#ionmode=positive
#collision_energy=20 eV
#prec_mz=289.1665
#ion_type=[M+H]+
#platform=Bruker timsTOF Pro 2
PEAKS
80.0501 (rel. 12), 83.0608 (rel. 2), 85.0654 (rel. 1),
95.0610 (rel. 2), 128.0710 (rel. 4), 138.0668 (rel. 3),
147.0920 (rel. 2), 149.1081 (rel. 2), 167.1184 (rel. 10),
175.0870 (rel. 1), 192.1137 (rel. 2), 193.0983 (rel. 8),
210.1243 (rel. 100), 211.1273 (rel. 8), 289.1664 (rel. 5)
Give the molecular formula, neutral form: C15H20N4O2
Canonical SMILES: Cn1nccc1C1OCCCC1C(=O)NCc1ccc[nH]1
